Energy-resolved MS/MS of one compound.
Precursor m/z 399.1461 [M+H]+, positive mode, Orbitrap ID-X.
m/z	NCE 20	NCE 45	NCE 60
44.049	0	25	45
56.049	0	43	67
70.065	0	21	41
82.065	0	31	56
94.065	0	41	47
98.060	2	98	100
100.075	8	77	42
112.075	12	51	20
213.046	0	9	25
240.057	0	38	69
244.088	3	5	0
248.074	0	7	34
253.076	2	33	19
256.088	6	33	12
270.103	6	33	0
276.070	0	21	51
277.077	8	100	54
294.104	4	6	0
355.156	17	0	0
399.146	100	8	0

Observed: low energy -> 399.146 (C20H20FN4O4+) base peak; high energy -> 98.060 (C5H8NO+) base peak.
FORMULA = C20H19FN4O4
NAME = Finafloxacin
SMILES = N#Cc1c(N2CC3NCCOC3C2)c(F)cc2c(=O)c(C(=O)O)cn(C3CC3)c12
